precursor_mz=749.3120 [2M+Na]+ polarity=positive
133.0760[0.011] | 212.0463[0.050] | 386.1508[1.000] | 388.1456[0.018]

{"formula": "C18H25N3O3S", "precursor_ion": "C36H50N6NaO6S2+", "fragments": "386.1508 C18H25N3NaO3S+, 212.0463 C6H11N3NaO2S+", "smiles": "Cc1ccc(C2OCCCC2NS(=O)(=O)c2cn(C(C)C)cn2)cc1", "instrument": "Bruker timsTOF Pro 2", "collision_energy": "60 eV", "ccs": "265.9"}
